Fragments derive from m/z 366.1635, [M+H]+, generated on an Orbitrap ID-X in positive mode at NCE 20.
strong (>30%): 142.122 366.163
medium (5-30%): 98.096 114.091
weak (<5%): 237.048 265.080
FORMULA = C21H23N3OS
CLASS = Phenothiazines
SMILES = N#Cc1ccc2c(c1)N(CCCN1CCC(O)CC1)c1ccccc1S2
NAME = periciazine
